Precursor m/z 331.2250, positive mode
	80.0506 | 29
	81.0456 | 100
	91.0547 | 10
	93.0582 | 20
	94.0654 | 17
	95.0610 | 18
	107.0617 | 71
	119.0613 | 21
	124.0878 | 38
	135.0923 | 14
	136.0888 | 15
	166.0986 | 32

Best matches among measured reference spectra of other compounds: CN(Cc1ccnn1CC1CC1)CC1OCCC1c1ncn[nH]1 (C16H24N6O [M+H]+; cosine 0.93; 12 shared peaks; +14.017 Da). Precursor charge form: [M+H]+. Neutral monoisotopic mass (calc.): 330.2168. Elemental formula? C17H26N6O. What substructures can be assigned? tertiary amine; pyrazole. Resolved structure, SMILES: C(c1ccnn1CC1CC1)N(C)CC1OCCC1c1nc(C)n[nH]1. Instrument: Bruker timsTOF Pro 2. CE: 60 eV. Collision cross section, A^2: 175.1.
